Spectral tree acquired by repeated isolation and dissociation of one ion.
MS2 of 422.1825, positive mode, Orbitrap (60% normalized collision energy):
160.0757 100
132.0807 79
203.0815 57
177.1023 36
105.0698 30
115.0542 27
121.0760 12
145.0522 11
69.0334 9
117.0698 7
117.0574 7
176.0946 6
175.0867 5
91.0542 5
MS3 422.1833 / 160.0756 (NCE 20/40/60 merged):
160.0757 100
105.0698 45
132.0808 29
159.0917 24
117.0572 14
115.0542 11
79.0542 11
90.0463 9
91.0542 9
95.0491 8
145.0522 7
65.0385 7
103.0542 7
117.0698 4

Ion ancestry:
C22H24N5O4+, minus C12H14N4O3 gives C10H10NO+
Q: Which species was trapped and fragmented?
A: [M+H]+
Q: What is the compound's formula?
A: C22H23N5O4
Q: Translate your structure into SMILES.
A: CC1(c2ccc(CNC(=O)Nc3ccc(N4CCCC4=O)cc3)cc2)NC(=O)NC1=O
